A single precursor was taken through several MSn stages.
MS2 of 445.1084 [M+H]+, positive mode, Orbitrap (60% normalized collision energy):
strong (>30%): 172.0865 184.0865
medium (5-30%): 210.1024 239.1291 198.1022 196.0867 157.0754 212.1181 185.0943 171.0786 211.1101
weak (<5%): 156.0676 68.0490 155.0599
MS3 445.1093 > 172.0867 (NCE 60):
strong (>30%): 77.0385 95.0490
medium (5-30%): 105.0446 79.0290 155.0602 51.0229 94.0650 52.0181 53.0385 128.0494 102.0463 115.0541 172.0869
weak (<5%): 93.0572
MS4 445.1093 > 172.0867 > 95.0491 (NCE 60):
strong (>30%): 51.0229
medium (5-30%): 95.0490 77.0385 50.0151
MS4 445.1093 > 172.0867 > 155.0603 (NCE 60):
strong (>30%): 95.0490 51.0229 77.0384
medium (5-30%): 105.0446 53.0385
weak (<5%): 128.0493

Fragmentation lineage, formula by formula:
C21H22ClN4O3S+ -(C11H12ClNO3S)-> C10H10N3+ -(H3N)-> C10H7N2+
- Proposed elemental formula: C21H21ClN4O3S
- Deduced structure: COc1ccc(Cl)cc1S(=O)(=O)N1CCN(c2ccc(-c3ccccc3)nn2)CC1
